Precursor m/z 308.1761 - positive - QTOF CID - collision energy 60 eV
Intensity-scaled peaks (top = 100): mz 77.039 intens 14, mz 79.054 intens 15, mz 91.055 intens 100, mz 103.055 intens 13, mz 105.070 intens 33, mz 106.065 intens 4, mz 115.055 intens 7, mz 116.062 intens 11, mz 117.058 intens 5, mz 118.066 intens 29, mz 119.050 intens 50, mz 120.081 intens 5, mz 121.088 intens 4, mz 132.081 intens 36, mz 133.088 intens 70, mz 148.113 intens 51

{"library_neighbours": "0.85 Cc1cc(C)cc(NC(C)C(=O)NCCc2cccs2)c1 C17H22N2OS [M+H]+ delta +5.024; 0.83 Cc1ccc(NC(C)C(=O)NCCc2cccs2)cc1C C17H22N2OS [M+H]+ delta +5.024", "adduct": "[M+H]+", "candidate_formulas": "C19H21N3O (+1.2 ppm), C17H26NO2P (-4.2 ppm), C12H26N3O4P (+8.9 ppm), C16H25N3OS (-9.8 ppm); 17 CHNOPSFCl formulas within 10 ppm", "formula": "C19H21N3O", "rdbe": "11", "smiles": "Cc1ccc(-c2nnc(C(C)Nc3cc(C)ccc3C)o2)cc1"}
